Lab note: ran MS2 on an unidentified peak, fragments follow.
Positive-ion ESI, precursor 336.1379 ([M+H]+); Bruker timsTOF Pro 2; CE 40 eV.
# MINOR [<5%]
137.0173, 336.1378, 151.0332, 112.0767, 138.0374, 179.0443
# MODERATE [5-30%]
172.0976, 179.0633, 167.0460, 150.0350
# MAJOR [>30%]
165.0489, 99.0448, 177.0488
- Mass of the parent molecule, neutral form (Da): 335.1304
- Annotate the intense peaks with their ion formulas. 179.0633 C9H11N2S+; 177.0488 C9H9N2S+; 172.0976 C8H14NO3+; 165.0489 C8H9N2S+; 99.0448 C5H7O2+
- Molecular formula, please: C16H21N3O3S
- Functional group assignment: ester, methoxy, tertiary amine, morpholine, imidazole, thiazole
- Suggested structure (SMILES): c12nc(C3CC3)c(CN3CCOC(CC(=O)OC)C3)n1ccs2
- Proper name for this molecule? methyl 2-[4-({6-cyclopropylimidazo[2,1-b][1,3]thiazol-5-yl}methyl)morpholin-2-yl]acetate
